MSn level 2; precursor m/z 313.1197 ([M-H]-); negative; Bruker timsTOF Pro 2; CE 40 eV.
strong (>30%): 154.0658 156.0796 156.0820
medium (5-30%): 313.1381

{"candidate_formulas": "C17H18N2O4 (+1.0 ppm), C10H24ClN4O3P (-1.5 ppm), C7H20Cl2N10 (+6.5 ppm); 48 CHNOPSFCl formulas within 10 ppm", "formula": "C17H18N2O4", "fragments": "156.0820 C11H10N-, 154.0658 C11H8N-", "rdbe": "10", "smiles": "O=C(O)C1CN(C(=O)c2ccc(-c3ccccc3)n2C)CCO1"}
